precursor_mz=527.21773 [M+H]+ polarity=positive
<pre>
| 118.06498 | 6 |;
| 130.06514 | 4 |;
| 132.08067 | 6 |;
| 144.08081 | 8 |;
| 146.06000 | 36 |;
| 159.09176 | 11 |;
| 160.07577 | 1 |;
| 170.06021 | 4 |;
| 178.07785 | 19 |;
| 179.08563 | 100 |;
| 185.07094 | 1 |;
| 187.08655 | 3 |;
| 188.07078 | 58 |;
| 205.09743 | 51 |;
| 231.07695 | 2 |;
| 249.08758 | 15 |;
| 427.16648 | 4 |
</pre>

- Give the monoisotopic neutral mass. 526.2104
- Possible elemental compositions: C31H30N2O6 (+0.1 ppm), C28H31FN2O7 (-2.0 ppm), C29H35ClF4S (+3.9 ppm), C14H33F3N10O4S2 (+4.7 ppm); 204 CHNOPSFCl formulas within 5 ppm
- Neutral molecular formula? C31H30N2O6
- Note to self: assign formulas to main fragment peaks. 249.08758 C12H13N2O4+, 205.09743 C11H13N2O2+, 188.07078 C11H10NO2+, 179.08563 C14H11+, 178.07785 C14H10+, 159.09176 C10H11N2+, 146.06000 C9H8NO+, 144.08081 C10H10N+
- Chemical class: Benzenoids > Fluorenes
- Predicted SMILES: CC(C)(C)OC(=O)n1cc(CC(NC(=O)OCC2c3ccccc3-c3ccccc32)C(=O)O)c2ccccc21
- What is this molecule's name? Fmoc-D-Trp(Boc)-OH
- Which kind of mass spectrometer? Orbitrap ID-X
- CE: stepped or merged NCE 15/20/60
